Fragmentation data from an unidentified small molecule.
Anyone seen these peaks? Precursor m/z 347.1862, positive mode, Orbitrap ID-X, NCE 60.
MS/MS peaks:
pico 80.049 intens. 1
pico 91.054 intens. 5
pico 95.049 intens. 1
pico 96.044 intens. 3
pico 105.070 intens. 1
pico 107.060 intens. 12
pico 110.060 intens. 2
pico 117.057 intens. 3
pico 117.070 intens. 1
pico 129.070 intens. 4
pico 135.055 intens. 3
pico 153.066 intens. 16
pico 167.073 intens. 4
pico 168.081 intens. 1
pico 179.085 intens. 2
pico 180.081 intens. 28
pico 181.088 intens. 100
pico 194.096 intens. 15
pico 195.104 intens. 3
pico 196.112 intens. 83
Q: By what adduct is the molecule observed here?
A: [M+H]+
Q: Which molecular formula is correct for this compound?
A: C21H22N4O
Q: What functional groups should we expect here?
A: amide; benzene ring; pyridine; pyrazole
Q: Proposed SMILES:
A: Cc1ccc(CC(NC(=O)c2n[nH]c3c2CCC3)c2ccccn2)cc1
